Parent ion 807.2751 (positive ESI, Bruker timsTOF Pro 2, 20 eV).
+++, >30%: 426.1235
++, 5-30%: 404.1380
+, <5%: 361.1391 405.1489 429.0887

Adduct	[2M+H]+
Formula	C23H18FN3O3
